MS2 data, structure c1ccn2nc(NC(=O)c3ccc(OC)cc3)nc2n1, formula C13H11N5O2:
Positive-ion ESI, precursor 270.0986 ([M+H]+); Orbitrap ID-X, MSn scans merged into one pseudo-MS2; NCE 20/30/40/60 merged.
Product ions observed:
strong (>30%): 77.0385 [C6H5+] 92.0256 [C6H4O+] 95.0491 [C6H7O+] 135.0440 [C8H7O2+] 252.0880 [C13H10N5O+] 270.0987 [C13H12N5O2+]
medium (5-30%): 51.0229 63.0229 [C5H3+] 64.0307 [C5H4+] 80.0369 105.0447 125.0596 162.0410 [C6H4N5O+] 182.0588 209.0697 237.0647 [C12H7N5O+]
weak (<5%): 53.0385 54.0464 79.0541 [C6H7+]
